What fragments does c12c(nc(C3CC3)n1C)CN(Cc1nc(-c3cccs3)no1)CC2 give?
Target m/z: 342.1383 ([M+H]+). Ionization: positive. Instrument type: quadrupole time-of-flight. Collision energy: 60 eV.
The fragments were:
strong, > 30 %: 134.084 149.108 | medium, 5–30 %: 82.065 94.065 133.077 137.017 147.092 161.108 163.123 | weak, ≤ 5 %: 80.050 108.069 110.006 119.060 121.077 176.118 190.134
